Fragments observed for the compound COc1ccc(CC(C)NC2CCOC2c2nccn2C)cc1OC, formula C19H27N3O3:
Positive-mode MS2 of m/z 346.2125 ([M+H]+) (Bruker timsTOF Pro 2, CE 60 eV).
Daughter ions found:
77.0390:8[C6H5+] 91.0548:24[C7H7+] 95.0611:21[C5H7N2+] 107.0508:26[C7H7O+] 117.0708:8[C9H9+] 121.0667:28[C8H9O+] 123.0447:11[C7H7O2+] 123.0922:7[C7H11N2+] 124.0523:8 131.0500:10[C9H7O+] 132.0571:10[C7H6N3+] 133.0669:13[C9H9O+] 135.0448:14[C8H7O2+] 136.0523:25[C6H6N3O+] 138.0682:19[C6H8N3O+] 147.0811:19[C10H11O+] 148.0885:15[C8H10N3+] 149.0605:25[C9H9O2+] 151.0764:100[C9H11O2+] 164.0838:24[C8H10N3O+]
Collision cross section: 177.7
